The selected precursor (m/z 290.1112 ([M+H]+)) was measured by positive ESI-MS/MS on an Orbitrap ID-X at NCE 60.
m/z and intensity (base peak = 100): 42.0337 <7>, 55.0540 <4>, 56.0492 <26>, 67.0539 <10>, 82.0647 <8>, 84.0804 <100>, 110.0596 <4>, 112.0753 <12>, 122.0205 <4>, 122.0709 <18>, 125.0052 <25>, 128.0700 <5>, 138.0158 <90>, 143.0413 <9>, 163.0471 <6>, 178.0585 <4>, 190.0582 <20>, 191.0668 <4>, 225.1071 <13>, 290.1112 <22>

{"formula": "C12H14F3N3O2", "smiles": "Cc1nc(N2CCCC(C(=O)O)C2)cc(C(F)(F)F)n1"}
